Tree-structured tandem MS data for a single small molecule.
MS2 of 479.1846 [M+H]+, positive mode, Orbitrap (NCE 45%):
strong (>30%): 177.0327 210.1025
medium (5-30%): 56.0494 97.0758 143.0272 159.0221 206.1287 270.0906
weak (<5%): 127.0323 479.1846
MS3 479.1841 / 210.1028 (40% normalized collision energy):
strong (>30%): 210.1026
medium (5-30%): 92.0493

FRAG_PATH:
C24H27N6O3S+, minus C11H15N3O3S gives C13H12N3+
formula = C24H26N6O3S
smiles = CCn1cnc(S(=O)(=O)N2CCCC(C(=O)Nc3ccc(-c4nc5ccccc5[nH]4)cc3)C2)c1
name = N-[4-(1H-1,3-BENZODIAZOL-2-YL)PHENYL]-1-[(1-ETHYL-1H-IMIDAZOL-4-YL)SULFONYL]PIPERIDINE-3-CARBOXAMIDE
